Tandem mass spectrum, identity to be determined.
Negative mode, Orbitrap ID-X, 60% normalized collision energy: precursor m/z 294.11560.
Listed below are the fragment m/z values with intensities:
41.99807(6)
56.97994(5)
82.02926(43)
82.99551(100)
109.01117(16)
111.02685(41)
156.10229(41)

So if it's [M-H]-, the molecule itself is 294.11560 + 1.0073 = 295.1229 Da.
Elemental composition C15H21NO3S (-4.5 ppm, RDBE 6), picked from 12 formulas within 5 ppm.
Interpretation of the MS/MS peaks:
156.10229 C8H14NO2-, loss of C7H6OS
111.02685 C6H7S-, loss of C9H13NO3
109.01117 C6H5S-, loss of C9H15NO3
82.99551 C4H3S-, loss of C11H17NO3
82.02926 C4H4NO-, loss of C11H16O2S
Here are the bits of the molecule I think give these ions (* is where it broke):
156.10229 *N1CCC(CCC(=O)O)CC1
111.02685 *CCc1cccs1
109.01117 *CCc1cccs1
82.99551 *c1cccs1
Annotation: O=C(O)CCC1CCN(C(=O)CCc2cccs2)CC1, C15H21NO3S
